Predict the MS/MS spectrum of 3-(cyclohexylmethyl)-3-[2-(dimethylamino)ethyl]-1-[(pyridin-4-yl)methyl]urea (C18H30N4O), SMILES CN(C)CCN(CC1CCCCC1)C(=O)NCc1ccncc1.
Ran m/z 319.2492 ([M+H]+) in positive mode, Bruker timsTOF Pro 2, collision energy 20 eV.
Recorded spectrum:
185.202 = 100
274.192 = 27
319.250 = 14
140.144 = 14
72.082 = 8
